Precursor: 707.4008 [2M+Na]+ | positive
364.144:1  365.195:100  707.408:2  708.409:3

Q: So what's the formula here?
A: C19H26N4O2
Q: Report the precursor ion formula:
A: C38H52N8NaO4+
Q: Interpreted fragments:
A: 365.195 C19H26N4NaO2+
Q: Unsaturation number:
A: 9
Q: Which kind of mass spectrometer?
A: Bruker timsTOF Pro 2
Q: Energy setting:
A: 20 eV
Q: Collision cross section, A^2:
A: 257.6
